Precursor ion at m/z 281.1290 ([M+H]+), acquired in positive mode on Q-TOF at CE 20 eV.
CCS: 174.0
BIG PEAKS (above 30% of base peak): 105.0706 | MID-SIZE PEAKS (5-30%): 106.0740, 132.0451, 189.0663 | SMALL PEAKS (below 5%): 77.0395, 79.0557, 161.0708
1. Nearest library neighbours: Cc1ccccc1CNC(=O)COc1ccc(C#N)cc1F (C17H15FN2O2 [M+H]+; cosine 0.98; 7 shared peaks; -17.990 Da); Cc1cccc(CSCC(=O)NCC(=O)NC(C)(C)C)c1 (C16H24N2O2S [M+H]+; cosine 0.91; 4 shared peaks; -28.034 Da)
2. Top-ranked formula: C17H16N2O2
3. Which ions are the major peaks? 189.0663 C10H9N2O2+, 132.0451 C8H6NO+, 105.0706 C8H9+
4. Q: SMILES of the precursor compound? Cc1ccccc1CNC(=O)COc1ccc(C#N)cc1
